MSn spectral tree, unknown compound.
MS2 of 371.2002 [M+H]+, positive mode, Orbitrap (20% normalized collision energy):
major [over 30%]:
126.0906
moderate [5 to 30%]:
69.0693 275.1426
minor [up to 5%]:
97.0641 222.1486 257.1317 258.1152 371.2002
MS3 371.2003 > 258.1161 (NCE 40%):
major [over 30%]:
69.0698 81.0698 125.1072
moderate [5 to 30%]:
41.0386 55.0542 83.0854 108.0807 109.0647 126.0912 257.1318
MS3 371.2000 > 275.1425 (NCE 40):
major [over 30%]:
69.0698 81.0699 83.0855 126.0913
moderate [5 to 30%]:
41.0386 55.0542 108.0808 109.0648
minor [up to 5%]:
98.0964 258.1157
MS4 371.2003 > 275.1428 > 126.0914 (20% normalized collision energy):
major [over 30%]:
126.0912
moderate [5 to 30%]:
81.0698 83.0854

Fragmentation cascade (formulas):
C18H31N2O4S+ -(C6H11NO)-> C12H20NO3S+
C18H31N2O4S+ -(C6H8O)-> C12H23N2O3S+ -(C5H11NO2S)-> C7H12NO+
Q: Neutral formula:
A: C18H30N2O4S
Q: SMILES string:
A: O=C(NC1CCC(C(=O)NS(=O)(=O)CC2CCC2)CC1)C1CCCC1
